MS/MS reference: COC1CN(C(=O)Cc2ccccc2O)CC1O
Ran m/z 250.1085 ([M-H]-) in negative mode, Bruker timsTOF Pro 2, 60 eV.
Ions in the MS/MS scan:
77.040	33	C6H5-
105.035	20	C7H5O-
106.042	12	C7H6O-
107.050	46	C7H7O-
131.039	2	C8H5NO-
133.030	100	C8H5O2-
